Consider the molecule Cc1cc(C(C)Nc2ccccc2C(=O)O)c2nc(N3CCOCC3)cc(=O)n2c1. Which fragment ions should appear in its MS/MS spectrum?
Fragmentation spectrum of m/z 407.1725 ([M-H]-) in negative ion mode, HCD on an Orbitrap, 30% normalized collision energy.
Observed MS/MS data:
strong (>30%): 209.1076 246.1237 363.1812 407.1710
